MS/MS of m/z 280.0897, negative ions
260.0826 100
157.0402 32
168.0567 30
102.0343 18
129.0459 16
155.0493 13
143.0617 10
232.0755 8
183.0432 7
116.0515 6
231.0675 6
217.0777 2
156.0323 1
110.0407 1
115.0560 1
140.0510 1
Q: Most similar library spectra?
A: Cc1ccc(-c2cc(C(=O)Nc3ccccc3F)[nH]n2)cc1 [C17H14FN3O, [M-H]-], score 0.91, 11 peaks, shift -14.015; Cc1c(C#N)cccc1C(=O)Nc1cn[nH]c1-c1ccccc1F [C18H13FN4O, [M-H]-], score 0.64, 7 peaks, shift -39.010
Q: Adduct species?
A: [M-H]-
Q: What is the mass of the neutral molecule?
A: 281.0964
Q: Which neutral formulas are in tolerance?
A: C10H17ClF5N (0.0 ppm), C8H14ClF2N7 (+0.9 ppm), C16H12FN3O (+1.9 ppm), C16H15N3S (-6.0 ppm); 24 CHNOPSFCl formulas within 10 ppm
Q: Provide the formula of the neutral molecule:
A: C16H12FN3O
Q: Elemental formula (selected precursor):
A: C16H11FN3O-
Q: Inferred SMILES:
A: c1(-c2cc(C(=O)Nc3ccccc3F)n[nH]2)ccccc1
Q: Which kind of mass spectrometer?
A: Bruker timsTOF Pro 2
Q: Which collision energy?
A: 40 eV
Q: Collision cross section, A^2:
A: 165.5
